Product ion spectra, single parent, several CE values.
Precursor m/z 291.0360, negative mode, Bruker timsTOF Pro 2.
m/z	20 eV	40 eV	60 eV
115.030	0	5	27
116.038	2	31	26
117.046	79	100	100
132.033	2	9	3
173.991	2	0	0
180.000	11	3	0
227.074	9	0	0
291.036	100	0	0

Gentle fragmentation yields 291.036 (C12H8FN4O2S-) as the main ion, while stronger fragmentation makes 117.046 (C7H5N2-) the main ion.
1. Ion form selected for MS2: [M-H]-
2. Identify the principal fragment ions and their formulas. 180.000 C7H4N2O2S-, 117.046 C7H5N2-, 116.038 C7H4N2-, 115.030 C7H3N2-
3. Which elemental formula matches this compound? C12H9FN4O2S
4. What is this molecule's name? N-(5-fluoropyridin-2-yl)-1H-pyrrolo[2,3-b]pyridine-3-sulfonamide
5. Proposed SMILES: O=S(=O)(Nc1ccc(F)cn1)c1c[nH]c2ncccc12
